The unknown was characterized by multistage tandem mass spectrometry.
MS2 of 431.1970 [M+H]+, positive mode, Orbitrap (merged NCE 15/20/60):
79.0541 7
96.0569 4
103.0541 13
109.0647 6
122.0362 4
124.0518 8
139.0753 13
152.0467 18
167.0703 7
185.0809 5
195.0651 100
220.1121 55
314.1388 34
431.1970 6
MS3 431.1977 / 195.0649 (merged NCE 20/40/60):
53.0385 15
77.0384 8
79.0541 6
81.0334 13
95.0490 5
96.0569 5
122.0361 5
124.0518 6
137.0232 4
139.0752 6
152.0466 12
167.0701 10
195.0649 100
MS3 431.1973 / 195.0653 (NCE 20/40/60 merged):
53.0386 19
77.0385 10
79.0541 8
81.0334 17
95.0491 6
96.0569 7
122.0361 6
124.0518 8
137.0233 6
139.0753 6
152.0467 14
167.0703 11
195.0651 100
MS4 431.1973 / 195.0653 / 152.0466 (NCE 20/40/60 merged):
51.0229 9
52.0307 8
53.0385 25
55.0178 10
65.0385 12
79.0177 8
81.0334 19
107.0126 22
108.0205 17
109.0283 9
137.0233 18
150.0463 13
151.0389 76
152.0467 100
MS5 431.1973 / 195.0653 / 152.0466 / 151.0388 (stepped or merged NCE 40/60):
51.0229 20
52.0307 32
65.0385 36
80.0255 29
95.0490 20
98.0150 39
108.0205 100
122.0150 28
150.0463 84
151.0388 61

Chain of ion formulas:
C26H27N2O4+, minus C16H16N2 gives C10H11O4+, minus C2H3O gives C8H8O3+, minus H gives C8H7O3+
1. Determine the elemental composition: C26H26N2O4
2. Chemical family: Organoheterocyclic compounds / Indoles and derivatives
3. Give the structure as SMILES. COc1cc(C(=O)NCC(c2ccccc2)c2c[nH]c3ccccc23)cc(OC)c1OC
